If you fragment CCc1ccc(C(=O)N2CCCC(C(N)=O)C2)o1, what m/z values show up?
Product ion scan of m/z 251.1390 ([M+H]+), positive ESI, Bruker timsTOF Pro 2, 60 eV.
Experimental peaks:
	123.045 / 100 = C7H7O2+
	108.021 / 18 = C6H4O2+
	84.081 / 3 = C5H10N+
	80.026 / 7 = C5H4O+
	67.055 / 11 = C5H7+
	65.039 / 10 = C5H5+
